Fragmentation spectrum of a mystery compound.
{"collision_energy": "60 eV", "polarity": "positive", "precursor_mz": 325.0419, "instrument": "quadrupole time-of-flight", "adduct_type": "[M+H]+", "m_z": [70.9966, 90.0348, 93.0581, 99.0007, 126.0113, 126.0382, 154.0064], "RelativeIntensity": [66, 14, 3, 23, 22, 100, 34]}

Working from [M+H]+: M = 325.0419 - 1.0073 = 324.0346 Da.
Taking C14H13ClN2O3S from the 112 candidates at 10 ppm (+3.3 ppm error, RDBE 9).
Fragment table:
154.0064 C7H5ClNO+, loss of C7H9NO2S
126.0382 C6H8NS+, loss of C8H6ClNO3
126.0113 C6H5ClN+, loss of C8H9NO3S
90.0348 C6H4N+, loss of C8H10ClNO3S
Identified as CCc1nc(CC(=O)Nc2ccc(C(=O)O)c(Cl)c2)cs1 (molecular formula C14H13ClN2O3S).
